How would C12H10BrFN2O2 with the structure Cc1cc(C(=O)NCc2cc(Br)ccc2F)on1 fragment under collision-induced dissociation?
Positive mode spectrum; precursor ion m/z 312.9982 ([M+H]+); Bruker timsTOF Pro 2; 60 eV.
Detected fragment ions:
ABUNDANT (30-100%): 107.029 [C7H4F+]	108.037 [C7H5F+]	186.956 [C7H5BrF+]
